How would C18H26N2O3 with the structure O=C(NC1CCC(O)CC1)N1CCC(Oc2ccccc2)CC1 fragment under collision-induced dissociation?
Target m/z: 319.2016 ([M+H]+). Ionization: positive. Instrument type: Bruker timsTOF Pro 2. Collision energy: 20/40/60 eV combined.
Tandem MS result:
178.1238 100 C11H16NO+
319.2021 36 C18H27N2O3+
84.0814 33 C5H10N+
204.1028 17 C12H14NO2+
81.0706 4 C6H9+
110.0608 3 C6H8NO+
225.1604 3 C12H21N2O2+
79.0547 2 C6H7+
176.0715 2 C10H10NO2+
107.0495 2 C7H7O+
133.0658 2 C9H9O+
